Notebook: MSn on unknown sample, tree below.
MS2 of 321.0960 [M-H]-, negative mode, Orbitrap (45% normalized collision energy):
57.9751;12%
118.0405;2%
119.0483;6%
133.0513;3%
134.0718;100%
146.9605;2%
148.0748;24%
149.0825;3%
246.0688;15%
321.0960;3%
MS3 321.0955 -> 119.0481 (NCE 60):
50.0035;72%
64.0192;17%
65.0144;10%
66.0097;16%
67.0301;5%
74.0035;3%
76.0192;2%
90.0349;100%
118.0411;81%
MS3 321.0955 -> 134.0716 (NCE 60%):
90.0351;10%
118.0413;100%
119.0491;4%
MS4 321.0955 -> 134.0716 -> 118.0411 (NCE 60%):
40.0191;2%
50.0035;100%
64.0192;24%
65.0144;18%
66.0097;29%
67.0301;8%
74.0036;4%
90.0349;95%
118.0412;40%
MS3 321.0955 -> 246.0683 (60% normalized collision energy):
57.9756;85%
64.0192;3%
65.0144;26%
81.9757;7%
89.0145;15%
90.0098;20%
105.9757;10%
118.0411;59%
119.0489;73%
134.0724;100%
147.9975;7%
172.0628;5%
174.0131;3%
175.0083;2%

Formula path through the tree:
C13H17N6S2- -(C3H7S)-> C10H10N6S-
Give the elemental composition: C13H18N6S2. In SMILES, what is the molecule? n1[nH]c(C(C)C)cc1-c1nn2c(CSCCC)nnc2s1.
